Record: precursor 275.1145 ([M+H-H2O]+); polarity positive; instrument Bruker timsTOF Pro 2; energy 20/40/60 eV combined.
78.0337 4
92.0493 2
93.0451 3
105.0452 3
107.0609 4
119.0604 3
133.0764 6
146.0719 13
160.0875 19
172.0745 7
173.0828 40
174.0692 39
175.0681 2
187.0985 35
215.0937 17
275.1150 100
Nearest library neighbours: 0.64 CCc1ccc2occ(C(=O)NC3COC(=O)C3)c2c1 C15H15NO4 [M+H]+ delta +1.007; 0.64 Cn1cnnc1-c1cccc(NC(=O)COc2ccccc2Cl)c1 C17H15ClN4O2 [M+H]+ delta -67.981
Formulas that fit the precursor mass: C13H16N4O4 (+2.2 ppm), C8H16F4N4O3 (+6.6 ppm), C13H17ClN6 (-8.7 ppm), C10H20N4O4S (-9.4 ppm); 26 CHNOPSFCl formulas within 10 ppm
Provide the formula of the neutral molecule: C13H16N4O4
Neutral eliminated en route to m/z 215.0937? C2H4O2
rdbe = 8
Key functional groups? ester; amide; alcohol; methoxy; pyrazole; pyrimidine
Identify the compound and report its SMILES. COC(=O)C(CO)NC(=O)c1cnn2c(C)cc(C)nc12
